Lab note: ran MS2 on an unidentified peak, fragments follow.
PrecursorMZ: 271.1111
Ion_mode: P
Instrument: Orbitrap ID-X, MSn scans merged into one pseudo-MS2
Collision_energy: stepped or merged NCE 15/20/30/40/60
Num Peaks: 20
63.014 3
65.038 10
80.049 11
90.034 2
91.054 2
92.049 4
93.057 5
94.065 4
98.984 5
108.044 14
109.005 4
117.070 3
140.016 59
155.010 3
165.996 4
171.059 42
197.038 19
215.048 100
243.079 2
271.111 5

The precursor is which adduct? [M+H]+
Proposed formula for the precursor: C12H19N2O3S+
Assign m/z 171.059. C7H11N2OS+
Which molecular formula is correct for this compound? C12H18N2O3S
Best-matching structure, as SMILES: CC(C)(C)OC(=O)Nc1ccc(S(C)(=N)=O)cc1
